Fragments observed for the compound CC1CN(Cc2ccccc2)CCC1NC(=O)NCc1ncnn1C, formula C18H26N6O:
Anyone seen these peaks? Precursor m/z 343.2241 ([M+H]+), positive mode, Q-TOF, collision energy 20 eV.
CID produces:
moz <- c(113.0829, 139.0617, 188.1435, 205.1702, 231.1496, 343.2239)
rel <- c(26, 8, 9, 16, 100, 41)
CCS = 184.8
